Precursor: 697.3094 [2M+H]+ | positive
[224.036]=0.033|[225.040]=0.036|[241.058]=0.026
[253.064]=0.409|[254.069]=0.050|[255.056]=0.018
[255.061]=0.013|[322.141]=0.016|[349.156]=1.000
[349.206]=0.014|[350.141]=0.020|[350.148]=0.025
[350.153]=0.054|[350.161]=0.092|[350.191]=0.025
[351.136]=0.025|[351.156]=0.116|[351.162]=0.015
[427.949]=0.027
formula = C18H24N2O3S
precursor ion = C36H49N4O6S2+
fragments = 253.064 C11H13N2O3S+
smiles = CC(=O)N1CCc2cc(S(=O)(=O)NCCC3=CCCCC3)ccc21
instrument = Bruker timsTOF Pro 2
collision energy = 20 eV
ccs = 255.3
